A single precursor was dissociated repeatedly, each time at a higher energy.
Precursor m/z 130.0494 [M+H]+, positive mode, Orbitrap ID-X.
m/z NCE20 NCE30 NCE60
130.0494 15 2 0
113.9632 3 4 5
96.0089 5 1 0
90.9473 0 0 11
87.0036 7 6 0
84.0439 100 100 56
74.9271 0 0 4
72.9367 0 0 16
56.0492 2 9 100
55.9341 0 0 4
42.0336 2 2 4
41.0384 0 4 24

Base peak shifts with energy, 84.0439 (C4H6NO+) first, then 56.0492 (C3H6N+) at the top of the ramp.
Key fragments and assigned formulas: 84.0439 C4H6NO+; 56.0492 C3H6N+; 41.0384 C3H5+
Which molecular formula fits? C5H7NO3
Chemical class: Amino acids, peptides, and analogues
Structure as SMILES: O=C1CCC(C(=O)O)N1
Common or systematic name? L-Pyroglutamic acid
